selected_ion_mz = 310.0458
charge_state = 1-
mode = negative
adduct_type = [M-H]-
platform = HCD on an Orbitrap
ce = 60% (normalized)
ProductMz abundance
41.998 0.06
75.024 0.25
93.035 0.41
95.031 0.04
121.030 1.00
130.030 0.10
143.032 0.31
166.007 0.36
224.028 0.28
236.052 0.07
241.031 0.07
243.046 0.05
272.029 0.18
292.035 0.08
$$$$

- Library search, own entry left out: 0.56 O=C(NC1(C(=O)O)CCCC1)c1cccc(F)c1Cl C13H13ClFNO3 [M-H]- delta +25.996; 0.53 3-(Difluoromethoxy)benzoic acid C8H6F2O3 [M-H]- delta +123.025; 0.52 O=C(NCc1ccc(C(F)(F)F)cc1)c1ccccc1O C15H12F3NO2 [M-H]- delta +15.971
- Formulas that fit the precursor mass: C7H14Cl2F3N5O (+1.0 ppm), C12H13ClF3NO3 (-1.7 ppm), C15H12ClF2NO2 (+2.0 ppm), C11H5F4N7 (-3.8 ppm), C7H16ClF2N3O4S (+4.1 ppm); 29 CHNOPSFCl formulas within 5 ppm
- Top-ranked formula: C15H12ClF2NO2
- What's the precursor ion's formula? C15H11ClF2NO2-
- Identify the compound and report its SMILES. Cc1ccc(Cl)cc1NC(=O)c1ccc(OC(F)F)cc1
